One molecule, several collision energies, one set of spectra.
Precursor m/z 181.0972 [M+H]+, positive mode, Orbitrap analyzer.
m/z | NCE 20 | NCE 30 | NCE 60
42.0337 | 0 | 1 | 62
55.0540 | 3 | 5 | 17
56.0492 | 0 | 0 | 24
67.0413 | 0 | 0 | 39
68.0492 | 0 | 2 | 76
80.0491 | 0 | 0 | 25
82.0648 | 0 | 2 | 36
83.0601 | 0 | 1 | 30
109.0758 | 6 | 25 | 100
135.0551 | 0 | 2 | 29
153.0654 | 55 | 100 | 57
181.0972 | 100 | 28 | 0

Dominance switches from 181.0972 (C9H13N2O2+) to 109.0758 (C6H9N2+) across the collision energy range.
Formula: C9H12N2O2
Smiles: Cn1ncc(C(=O)O)c1C1CCC1
